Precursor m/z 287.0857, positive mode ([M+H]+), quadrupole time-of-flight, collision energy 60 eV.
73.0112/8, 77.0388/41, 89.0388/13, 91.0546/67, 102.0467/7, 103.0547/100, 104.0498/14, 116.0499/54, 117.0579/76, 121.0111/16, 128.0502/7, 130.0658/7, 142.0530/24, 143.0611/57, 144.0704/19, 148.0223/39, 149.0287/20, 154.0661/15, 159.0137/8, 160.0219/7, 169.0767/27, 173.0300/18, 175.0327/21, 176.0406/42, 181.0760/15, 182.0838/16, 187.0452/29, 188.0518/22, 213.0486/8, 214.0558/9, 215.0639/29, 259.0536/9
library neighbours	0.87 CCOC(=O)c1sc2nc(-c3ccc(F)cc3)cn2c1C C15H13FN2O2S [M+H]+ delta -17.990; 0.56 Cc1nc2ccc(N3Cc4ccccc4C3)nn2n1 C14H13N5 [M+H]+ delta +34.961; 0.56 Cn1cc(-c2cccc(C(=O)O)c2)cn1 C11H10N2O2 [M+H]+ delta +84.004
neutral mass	286.0776
candidate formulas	C15H11F5 (+1.2 ppm), C15H14N2O2S (+2.9 ppm), C12H12F2N2O4 (+6.7 ppm); 43 CHNOPSFCl formulas within 10 ppm
formula	C15H14N2O2S
fragments	259.0536 C13H11N2O2S+, 215.0639 C12H11N2S+, 214.0558 C12H10N2S+, 213.0486 C12H9N2S+, 77.0388 C6H5+
diagnostic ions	77.0388 = phenyl
rdbe	10
smiles	CCOC(=O)c1sc2nc(-c3ccccc3)cn2c1C
